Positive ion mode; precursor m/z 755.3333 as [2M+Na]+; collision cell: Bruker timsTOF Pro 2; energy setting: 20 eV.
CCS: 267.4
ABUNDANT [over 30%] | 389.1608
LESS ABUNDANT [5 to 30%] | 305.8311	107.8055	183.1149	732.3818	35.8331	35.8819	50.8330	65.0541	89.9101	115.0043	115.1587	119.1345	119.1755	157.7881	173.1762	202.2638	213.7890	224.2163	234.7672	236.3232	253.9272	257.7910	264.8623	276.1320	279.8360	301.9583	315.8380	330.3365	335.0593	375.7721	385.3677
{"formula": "C19H27ClN2O3", "groups": "amide; methoxy; tertiary amine; benzene ring; morpholine; aryl chloride", "smiles": "COc1cccc(Cl)c1CNC(=O)CC1(N2CCOCC2)CCCC1"}
